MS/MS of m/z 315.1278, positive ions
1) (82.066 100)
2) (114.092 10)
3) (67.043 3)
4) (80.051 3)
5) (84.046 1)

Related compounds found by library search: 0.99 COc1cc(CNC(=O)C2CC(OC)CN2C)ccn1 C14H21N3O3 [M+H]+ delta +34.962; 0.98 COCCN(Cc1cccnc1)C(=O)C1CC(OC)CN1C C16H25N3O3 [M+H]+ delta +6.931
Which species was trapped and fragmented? [M+H]+
Formula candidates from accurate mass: C11H21F2N2O4P (-0.6 ppm), C13H19FN4O2S (-2.4 ppm), C15H20ClFN2O2 (+2.5 ppm), C10H21Cl2FN6 (+5.2 ppm), C12H18N4O6 (-6.7 ppm); 44 CHNOPSFCl formulas within 10 ppm
Provide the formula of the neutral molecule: C15H20ClFN2O2
Unsaturation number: 6
Contained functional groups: amide; methoxy; tertiary amine; benzene ring; pyrrolidine; aryl fluoride; aryl chloride
Write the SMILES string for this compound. CN1CC(OC)CC1C(=O)NCCc1ccc(F)cc1Cl
Instrument: Bruker timsTOF Pro 2
Energy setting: 60 eV
Collision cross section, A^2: 168.3
